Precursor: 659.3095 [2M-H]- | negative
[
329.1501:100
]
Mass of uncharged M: 330.1580
Formula: C18H22N2O4
Rings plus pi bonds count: 9
MS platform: Bruker timsTOF Pro 2
Collision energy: 20 eV
CCS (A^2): 266.0
